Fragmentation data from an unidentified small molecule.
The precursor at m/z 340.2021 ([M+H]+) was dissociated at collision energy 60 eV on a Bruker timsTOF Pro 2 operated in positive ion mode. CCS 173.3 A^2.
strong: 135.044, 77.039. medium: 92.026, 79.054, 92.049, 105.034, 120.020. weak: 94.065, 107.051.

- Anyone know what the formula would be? C20H25N3O2
- What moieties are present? amide, methoxy, tertiary amine, benzene ring, pyridine, pyrrolidine
- Propose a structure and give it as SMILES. COc1ccccc1C(=O)N1CCC(CN(C)Cc2cccnc2)C1
